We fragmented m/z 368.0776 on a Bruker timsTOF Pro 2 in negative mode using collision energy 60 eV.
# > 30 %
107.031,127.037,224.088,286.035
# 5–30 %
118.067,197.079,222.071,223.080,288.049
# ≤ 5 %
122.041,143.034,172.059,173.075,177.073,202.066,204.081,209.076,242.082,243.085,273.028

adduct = [M-H]-
candidate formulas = C17H17F2NO4S (+0.7 ppm), C20H19NO2S2 (-2.3 ppm), C19H19Cl2F2N (-3.8 ppm), C13H13F2N7O2S (+7.9 ppm), C10H9F6N9 (-9.8 ppm); 126 CHNOPSFCl formulas within 10 ppm
formula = C17H17F2NO4S
rdbe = 9
smiles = CC(=O)OCc1ccc(C)c(NS(=O)(=O)c2cc(C)c(F)cc2F)c1
